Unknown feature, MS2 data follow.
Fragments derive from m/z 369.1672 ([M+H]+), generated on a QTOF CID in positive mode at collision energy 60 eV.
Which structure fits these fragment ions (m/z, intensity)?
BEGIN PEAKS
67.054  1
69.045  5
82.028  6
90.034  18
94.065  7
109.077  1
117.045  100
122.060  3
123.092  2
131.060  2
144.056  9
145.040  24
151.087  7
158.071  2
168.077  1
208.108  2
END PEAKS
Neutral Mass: 368.1597
Precursor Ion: C18H21N6O3+
Formula: C18H20N6O3
Rdbe: 12
Groups: amide; aniline nitrogen; pyrrolidine; pyrimidine
Smiles: Cn1c(N2CCC(NC(=O)c3cc4cccn4cn3)C2)cc(=O)n(C)c1=O
